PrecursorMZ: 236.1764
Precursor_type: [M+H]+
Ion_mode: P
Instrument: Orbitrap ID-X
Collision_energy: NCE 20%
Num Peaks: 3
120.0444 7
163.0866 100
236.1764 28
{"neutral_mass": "235.1685", "formula": "C13H21N3O", "fragments": "163.0866 C9H11N2O+, 120.0444 C7H6NO+", "neutral_losses": "C4H11N (diethylamine) to 163.0866", "class": "Benzenoids > Benzene and substituted derivatives > Benzoic acids and derivatives", "smiles": "CCN(CC)CCNC(=O)c1ccc(N)cc1", "name": "Procainamide"}
